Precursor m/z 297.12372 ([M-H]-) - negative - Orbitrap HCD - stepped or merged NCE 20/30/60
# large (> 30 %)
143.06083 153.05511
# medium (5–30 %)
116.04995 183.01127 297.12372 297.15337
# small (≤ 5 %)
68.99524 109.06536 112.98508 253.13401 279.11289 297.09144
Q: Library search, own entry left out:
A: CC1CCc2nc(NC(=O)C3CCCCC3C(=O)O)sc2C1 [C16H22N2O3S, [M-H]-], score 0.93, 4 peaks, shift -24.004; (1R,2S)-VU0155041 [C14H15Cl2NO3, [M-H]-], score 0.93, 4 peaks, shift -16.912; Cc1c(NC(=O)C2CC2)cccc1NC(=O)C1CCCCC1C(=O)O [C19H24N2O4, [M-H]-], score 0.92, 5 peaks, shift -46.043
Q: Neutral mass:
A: 298.1317
Q: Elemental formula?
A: C17H18N2O3
Q: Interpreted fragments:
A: 153.05511 C8H9O3-, 143.06083 C9H7N2-, 109.06536 C7H9O-
Q: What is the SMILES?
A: O=C(O)C1CCCCC1C(=O)Nc1cnc2ccccc2c1
